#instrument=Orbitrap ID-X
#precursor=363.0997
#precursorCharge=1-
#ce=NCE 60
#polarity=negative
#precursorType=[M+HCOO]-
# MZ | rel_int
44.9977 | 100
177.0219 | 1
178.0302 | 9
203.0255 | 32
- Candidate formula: C16H15FN2O4
- Chemical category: Quinoline carboxylic acids
- What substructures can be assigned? carboxylic acid; primary amine; benzene ring; pyridine; aryl fluoride
- Name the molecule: Pazufloxacin
- Structure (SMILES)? CC1COc2c(C3(N)CC3)c(F)cc3c(=O)c(C(=O)O)cn1c23
